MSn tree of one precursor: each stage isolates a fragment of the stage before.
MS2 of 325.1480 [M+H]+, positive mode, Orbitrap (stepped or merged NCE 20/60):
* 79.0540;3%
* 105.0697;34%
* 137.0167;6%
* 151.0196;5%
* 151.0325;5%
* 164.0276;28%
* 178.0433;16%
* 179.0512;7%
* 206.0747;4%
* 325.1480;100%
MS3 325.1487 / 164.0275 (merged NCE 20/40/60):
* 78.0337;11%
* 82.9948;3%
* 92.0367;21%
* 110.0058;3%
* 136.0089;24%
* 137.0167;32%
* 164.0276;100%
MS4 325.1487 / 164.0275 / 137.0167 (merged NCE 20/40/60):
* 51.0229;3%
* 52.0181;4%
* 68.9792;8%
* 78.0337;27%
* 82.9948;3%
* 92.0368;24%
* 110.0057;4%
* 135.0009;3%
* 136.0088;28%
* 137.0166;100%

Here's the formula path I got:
C18H21N4S+, minus C11H15N gives C7H6N3S+, minus CHN gives C6H5N2S+
formula: C18H20N4S
smiles: c1ccc(CCN2CCN(c3nc4cnccc4s3)CC2)cc1
name: 1-(2-phenylethyl)-4-{[1,3]thiazolo[4,5-c]pyridin-2-yl}piperazine
